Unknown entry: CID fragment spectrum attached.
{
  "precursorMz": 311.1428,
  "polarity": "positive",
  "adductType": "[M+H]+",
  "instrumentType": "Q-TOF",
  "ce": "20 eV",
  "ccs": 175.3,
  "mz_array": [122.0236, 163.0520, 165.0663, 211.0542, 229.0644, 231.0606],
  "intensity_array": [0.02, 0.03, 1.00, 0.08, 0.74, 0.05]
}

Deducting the [M+H]+ adduct from the precursor gives 311.1428 - 1.0073 = 310.1355 Da.
Accurate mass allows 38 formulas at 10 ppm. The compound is C15H22N2O3S (+1.3 ppm, 6 rings plus double bonds).
Here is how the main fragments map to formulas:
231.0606 C12H11N2OS+, loss of C3H12O2
229.0644 C9H13N2O3S+, loss of C6H10
211.0542 C9H11N2O2S+, loss of C6H12O
165.0663 C8H9N2O2+, loss of C7H14OS
Explained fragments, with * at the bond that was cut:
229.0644 *Oc1cc(C(=O)NCCS(C)=O)ccn1
211.0542 *c1cc(C(=O)NCCS(C)=O)ccn1
165.0663 *CCNC(=O)c1ccnc(O*)c1
Correct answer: CS(=O)CCNC(=O)c1ccnc(OC2CCCCC2)c1 with formula C15H22N2O3S
